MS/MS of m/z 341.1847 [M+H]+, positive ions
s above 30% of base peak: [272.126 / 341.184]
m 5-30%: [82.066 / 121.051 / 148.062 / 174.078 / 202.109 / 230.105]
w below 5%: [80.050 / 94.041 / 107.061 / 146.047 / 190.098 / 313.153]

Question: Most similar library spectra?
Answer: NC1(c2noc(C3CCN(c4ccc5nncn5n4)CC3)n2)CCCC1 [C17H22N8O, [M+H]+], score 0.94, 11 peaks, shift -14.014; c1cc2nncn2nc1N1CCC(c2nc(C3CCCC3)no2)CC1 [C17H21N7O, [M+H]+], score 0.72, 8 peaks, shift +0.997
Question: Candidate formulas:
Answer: C12H28N4O5S (-1.8 ppm), C20H24N2O3 (-3.7 ppm), C16H20N8O (+4.2 ppm); 39 CHNOPSFCl formulas within 10 ppm
Question: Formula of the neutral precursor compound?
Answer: C16H20N8O
Question: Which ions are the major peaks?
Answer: 272.126 C12H14N7O+, 202.109 C10H12N5+, 148.062 C6H6N5+
Question: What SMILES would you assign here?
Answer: NC1(c2noc(C3CCN(c4ccc5nncn5n4)CC3)n2)CCC1
Question: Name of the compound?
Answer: 1-[5-(1-{[1,2,4]triazolo[4,3-b]pyridazin-6-yl}piperidin-4-yl)-1,2,4-oxadiazol-3-yl]cyclobutan-1-amine
Question: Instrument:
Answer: Bruker timsTOF Pro 2
Question: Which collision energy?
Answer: 20/40/60 eV combined
